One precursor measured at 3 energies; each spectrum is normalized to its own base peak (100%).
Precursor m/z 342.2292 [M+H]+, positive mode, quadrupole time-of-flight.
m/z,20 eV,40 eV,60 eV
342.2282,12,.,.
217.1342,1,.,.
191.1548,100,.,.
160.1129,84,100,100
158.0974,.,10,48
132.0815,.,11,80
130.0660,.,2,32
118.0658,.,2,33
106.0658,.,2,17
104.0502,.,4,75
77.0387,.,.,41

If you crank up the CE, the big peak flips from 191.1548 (C12H19N2+) to 160.1129 (C11H14N+).
1. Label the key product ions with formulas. 191.1548 C12H19N2+, 160.1129 C11H14N+, 158.0974 C11H12N+, 132.0815 C9H10N+, 130.0660 C9H8N+, 118.0658 C8H8N+, 106.0658 C7H8N+, 104.0502 C7H6N+
2. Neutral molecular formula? C19H27N5O
3. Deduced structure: C1C(N(C)C(=O)Nc2cnn(C(C)C)c2)CCCN1c1ccccc1
